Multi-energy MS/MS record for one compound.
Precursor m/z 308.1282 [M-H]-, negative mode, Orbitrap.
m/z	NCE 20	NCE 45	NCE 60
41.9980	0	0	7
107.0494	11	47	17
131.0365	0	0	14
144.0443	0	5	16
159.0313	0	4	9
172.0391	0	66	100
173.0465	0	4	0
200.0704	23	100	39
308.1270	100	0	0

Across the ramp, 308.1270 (C19H18NO3-) is the base peak at the low end and 172.0391 (C10H6NO2-) at the high end.
Question: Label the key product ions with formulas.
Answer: 200.0704 C12H10NO2-; 172.0391 C10H6NO2-; 144.0443 C9H6NO-; 131.0365 C8H5NO-; 107.0494 C7H7O-
Question: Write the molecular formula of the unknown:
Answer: C19H19NO3
Question: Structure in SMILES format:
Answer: O=c1c(CCCOCc2ccccc2)c(O)[nH]c2ccccc12
